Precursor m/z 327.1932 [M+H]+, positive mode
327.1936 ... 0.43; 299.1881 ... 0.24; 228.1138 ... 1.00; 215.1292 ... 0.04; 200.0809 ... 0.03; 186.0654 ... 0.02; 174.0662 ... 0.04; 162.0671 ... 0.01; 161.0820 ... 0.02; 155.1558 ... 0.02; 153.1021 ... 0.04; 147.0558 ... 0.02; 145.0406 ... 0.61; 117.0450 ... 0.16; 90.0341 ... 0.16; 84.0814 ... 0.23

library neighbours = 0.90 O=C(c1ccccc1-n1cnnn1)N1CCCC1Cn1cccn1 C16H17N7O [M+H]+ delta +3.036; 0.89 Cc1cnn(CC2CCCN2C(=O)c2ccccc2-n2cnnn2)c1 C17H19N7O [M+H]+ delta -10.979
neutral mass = 326.1855
candidate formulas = C17H22N6O (+1.3 ppm), C16H26F4O2 (-3.0 ppm), C15H32FO2PS (+4.5 ppm), C19H31ClS (+7.4 ppm); 33 CHNOPSFCl formulas within 10 ppm
formula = C17H22N6O
precursor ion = C17H23N6O+
fragments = 153.1021 C8H13N2O+, 90.0341 C6H4N+, 84.0814 C5H10N+
diagnostic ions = 84.0814 = tetrahydropyridinium (piperidine type)
groups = amide; tertiary amine; benzene ring; piperidine; pyrrolidine
smiles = O=C(c1ccccc1-n1cnnn1)N1CCCC(N2CCCC2)C1
instrument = Bruker timsTOF Pro 2
collision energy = 20/40/60 eV combined
ccs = 167.3
